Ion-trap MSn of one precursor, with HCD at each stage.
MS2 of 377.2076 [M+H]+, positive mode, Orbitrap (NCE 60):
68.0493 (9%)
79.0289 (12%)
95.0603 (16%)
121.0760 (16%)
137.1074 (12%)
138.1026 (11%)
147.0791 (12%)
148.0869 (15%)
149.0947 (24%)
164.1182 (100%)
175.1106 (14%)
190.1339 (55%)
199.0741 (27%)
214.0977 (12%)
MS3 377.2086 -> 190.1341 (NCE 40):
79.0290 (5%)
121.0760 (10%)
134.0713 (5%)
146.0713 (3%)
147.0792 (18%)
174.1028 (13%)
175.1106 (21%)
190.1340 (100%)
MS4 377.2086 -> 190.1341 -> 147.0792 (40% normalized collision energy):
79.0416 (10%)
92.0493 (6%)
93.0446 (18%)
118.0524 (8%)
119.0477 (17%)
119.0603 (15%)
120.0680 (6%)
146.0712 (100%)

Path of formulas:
C21H25N6O+ -(C10H9N3O)-> C11H16N3+ -(C3H7)-> C8H9N3+
Neutral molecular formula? C21H24N6O. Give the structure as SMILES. CC(C)c1nccc(N2CCN(c3cc(=O)[nH]nc3-c3ccccc3)CC2)n1.
